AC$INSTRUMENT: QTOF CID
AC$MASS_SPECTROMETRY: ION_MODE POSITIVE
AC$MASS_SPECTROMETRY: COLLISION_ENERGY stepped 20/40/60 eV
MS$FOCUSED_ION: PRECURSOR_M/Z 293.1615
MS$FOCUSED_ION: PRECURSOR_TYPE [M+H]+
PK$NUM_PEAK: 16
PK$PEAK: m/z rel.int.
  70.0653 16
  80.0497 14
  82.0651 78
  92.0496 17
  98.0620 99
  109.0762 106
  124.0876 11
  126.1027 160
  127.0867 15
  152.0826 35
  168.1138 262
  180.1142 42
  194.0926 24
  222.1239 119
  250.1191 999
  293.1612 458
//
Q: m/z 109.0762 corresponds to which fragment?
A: C6H9N2+
Q: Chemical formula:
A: C14H20N4O3
Q: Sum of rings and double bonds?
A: 7
Q: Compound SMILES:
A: Cc1nc(C2CCN(C(=O)C3CC(=O)N(C)C3)CC2)no1
